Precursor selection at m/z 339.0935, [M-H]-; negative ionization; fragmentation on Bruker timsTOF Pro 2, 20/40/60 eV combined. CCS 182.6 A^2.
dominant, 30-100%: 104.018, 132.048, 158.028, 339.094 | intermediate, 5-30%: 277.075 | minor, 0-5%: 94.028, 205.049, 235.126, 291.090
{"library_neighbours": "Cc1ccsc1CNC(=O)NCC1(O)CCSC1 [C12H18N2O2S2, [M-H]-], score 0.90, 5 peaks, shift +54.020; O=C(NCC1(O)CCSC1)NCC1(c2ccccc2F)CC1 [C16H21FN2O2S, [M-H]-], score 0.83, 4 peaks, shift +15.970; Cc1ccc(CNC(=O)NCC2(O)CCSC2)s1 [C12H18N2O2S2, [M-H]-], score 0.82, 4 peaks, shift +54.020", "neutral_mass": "340.1012", "formula": "C16H21ClN2O2S", "precursor_ion": "C16H20ClN2O2S-", "smiles": "S1CCC(O)(CNC(=O)NCC2(c3ccc(Cl)cc3)CC2)C1"}
